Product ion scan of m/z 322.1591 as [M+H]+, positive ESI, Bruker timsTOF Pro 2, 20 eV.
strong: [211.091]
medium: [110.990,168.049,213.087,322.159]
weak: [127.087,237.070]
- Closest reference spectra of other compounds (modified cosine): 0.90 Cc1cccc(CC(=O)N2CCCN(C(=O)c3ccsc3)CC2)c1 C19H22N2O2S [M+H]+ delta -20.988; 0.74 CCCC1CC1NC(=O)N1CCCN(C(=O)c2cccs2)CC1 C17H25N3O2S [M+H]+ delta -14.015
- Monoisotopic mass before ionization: 321.1511
- Formulas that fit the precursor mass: C16H23N3O2S (+2.3 ppm), C15H28ClNO2S (-3.4 ppm), C16H20FN3O3 (+9.2 ppm); 34 CHNOPSFCl formulas within 10 ppm
- Assigned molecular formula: C16H23N3O2S
- Rings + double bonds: 7
- 2D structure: O=C(NCC1CCC1)N1CCCN(C(=O)c2cccs2)CC1
